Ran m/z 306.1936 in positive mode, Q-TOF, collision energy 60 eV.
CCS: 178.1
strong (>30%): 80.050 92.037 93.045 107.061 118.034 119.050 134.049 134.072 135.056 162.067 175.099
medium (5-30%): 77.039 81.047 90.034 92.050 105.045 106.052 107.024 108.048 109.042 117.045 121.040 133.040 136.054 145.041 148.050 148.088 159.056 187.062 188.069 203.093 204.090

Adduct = [M+H]+
Candidate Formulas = C15H23N5O2 (+3.8 ppm), C12H27N5O2S (-7.3 ppm), C10H23F4N5O (+8.0 ppm), C20H23N3 (-9.4 ppm); 12 CHNOPSFCl formulas within 10 ppm
Formula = C15H23N5O2
Fragments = 175.099 C9H11N4+, 162.067 C8H8N3O+, 135.056 C7H7N2O+, 134.072 C7H8N3+, 107.061 C6H7N2+, 93.045 C5H5N2+, 92.037 C5H4N2+, 80.050 C5H6N+
Name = N-(2-hydroxy-3-methylbutyl)-1,3-dimethyl-5-(2-methyl-1H-imidazol-1-yl)-1H-pyrazole-4-carboxamide
Smiles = Cc1nn(C)c(-n2ccnc2C)c1C(=O)NCC(O)C(C)C
